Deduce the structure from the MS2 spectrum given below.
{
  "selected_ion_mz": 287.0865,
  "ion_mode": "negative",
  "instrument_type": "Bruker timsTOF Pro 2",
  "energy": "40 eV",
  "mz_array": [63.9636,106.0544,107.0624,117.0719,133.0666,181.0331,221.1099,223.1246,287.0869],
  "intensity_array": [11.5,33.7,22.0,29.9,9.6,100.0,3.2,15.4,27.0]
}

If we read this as [M-H]-, the neutral should be 287.0865 + 1.0073 = 288.0938 Da.
43 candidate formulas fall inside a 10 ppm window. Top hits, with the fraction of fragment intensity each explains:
C15H16N2O2S +1.8 ppm, 100%
C12H17FN2O3S -2.1 ppm, 100%
C13H21O3PS -3.9 ppm, 100%
C14H21ClO2S -4.5 ppm, 100%
Fragment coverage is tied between C15H16N2O2S and C13H21O3PS; the assignment is C15H16N2O2S (+1.8 ppm, RDBE 9).
Assign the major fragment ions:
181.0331 C9H9O2S-, loss of C6H6N2
117.0719 C9H9-, loss of C6H6N2O2S
107.0624 C6H7N2-, loss of C9H8O2S
106.0544 C6H6N2-, loss of C9H9O2S
63.9636 O2S-, loss of C15H15N2
Substructures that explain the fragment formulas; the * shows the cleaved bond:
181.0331 *S(=O)(=O)c1ccc2c(c1)CCC2
117.0719 *c1ccc2c(c1)CCC2
107.0624 *Nc1ccncc1C
106.0544 *Nc1ccncc1C
Identified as c12ccc(S(=O)(=O)Nc3ccncc3C)cc1CCC2 (molecular formula C15H16N2O2S).
